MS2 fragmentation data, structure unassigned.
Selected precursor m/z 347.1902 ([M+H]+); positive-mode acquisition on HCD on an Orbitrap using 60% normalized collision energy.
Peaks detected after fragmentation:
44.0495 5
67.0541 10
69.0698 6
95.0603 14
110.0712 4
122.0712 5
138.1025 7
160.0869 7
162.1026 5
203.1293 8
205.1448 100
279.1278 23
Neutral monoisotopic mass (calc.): 346.1827. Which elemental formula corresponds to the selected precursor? C18H27N4OS+. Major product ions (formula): 279.1278 C13H19N4OS+, 205.1448 C11H17N4+, 203.1293 C11H15N4+, 95.0603 C5H7N2+, 67.0541 C5H7+. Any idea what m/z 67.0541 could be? C5H7+. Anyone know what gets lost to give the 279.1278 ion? C5H8. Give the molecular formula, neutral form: C18H26N4OS. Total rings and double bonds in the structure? 8. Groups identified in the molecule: amide, thioether, pyrrolidine. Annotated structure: Cc1ccc(N2CC3CN(C(=O)CSC4CCCC4)CC3C2)nn1.
